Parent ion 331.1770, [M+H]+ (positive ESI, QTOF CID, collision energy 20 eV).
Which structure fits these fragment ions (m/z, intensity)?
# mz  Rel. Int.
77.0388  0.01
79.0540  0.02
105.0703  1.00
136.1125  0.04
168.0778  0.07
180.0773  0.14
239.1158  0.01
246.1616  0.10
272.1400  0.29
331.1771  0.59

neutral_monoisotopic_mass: 330.1692. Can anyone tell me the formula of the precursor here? C17H23N4O3+. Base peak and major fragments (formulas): 180.0773 C8H10N3O2+, 168.0778 C7H10N3O2+, 136.1125 C9H14N+, 105.0703 C8H9+. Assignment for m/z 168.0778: C7H10N3O2+. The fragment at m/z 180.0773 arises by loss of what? C9H13NO. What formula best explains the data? C17H22N4O3. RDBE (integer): 9. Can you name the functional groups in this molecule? amide, methoxy, benzene ring, pyrazole. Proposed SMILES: COCCn1ccc(NC(=O)C(=O)N(C)Cc2cccc(C)c2)n1.
